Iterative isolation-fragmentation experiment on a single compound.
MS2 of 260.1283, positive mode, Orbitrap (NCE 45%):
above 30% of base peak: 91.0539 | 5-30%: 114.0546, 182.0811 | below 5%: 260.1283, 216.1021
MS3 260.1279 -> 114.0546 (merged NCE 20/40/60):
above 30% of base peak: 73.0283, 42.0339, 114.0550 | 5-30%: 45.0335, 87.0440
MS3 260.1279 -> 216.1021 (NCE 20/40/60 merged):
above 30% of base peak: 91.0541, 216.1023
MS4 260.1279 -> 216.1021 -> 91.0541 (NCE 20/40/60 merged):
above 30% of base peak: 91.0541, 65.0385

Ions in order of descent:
C15H18NO3+ -(C10H10O)-> C5H8NO2+
C15H18NO3+ -(C2H4O)-> C13H14NO2+ -(C6H7NO2)-> C7H7+
ADDUCT	[M+H]+
FORMULA	C15H17NO3
SMILES	C(c1ccccc1)N1CC2(OCCO2)C2(CC2)C1=O
